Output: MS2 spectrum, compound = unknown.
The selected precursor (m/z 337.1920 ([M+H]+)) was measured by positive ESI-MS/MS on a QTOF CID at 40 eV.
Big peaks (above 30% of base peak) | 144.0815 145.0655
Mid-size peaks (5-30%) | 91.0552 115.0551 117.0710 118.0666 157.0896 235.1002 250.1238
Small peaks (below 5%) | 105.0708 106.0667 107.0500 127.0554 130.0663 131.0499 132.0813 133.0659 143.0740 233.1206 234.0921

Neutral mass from [M+H]+: 337.1920 - 1.0073 = 336.1847 Da.
Within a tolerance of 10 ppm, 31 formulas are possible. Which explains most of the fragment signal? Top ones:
C18H25FN2O3 -0.6 ppm, 85%
C21H24N2O2 +2.8 ppm, 100%
C16H25ClN6 +5.4 ppm, 84%
C14H21FN8O +7.4 ppm, 100%
Rather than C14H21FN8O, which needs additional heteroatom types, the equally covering C21H24N2O2 is selected (+2.8 ppm, RDBE 11).
My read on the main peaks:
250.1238 C17H16NO+, loss of morpholine (C4H9NO)
157.0896 C11H11N+, loss of C10H14NO2
145.0655 C10H9O+, loss of C11H16N2O
144.0815 C10H10N+, loss of C11H15NO2
118.0666 C8H8N+, loss of C13H17NO2
117.0710 C9H9+, loss of C12H16N2O2
115.0551 C9H7+, loss of C12H18N2O2
Interpreted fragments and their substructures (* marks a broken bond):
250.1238 *Cc1ccccc1NCC1=Cc2ccccc2OC1
145.0655 *CC1=Cc2ccccc2OC1
118.0666 *CNc1ccccc1C*
Our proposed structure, c12ccccc1OCC(CNc1ccccc1CN1CCOCC1)=C2, matches the formula C21H24N2O2.
